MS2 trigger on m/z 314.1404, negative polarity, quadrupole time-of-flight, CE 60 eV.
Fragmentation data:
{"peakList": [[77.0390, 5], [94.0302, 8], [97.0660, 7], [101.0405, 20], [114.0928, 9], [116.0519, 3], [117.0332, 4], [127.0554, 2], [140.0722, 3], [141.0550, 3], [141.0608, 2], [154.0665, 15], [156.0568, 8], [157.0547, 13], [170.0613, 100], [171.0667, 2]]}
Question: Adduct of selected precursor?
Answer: [M-H]-
Question: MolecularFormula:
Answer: C18H21NO4
Question: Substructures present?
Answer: carboxylic acid, amide, benzene ring, furan
Question: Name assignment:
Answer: 4-{[(furan-2-yl)(phenyl)methyl]carbamoyl}-3,3-dimethylbutanoic acid
Question: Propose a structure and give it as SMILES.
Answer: CC(C)(CC(=O)O)CC(=O)NC(c1ccccc1)c1ccco1
